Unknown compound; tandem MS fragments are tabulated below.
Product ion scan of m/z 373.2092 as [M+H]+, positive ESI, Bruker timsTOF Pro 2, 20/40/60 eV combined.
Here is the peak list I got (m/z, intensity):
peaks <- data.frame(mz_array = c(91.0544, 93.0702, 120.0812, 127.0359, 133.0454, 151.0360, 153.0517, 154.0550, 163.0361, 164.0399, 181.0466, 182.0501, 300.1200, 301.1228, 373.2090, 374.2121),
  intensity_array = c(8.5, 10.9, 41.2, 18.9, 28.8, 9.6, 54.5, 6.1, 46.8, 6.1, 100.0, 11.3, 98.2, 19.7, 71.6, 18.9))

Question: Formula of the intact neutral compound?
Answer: C22H26F2N2O
Question: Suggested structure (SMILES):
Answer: N(Cc1ccc(CN(C)C(C)C)cc1)C(=O)C1CC1c1ccc(F)cc1F
